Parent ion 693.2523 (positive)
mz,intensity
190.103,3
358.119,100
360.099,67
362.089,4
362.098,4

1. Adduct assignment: [2M+Na]+
2. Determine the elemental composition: C16H21N3O3S
3. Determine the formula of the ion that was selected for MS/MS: C32H42N6NaO6S2+
4. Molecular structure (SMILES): NS(=O)(=O)c1cc(NC(=O)c2cccn2C(C)C)ccc1CC
5. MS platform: Bruker timsTOF Pro 2
6. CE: 40 eV
7. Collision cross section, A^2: 253.1
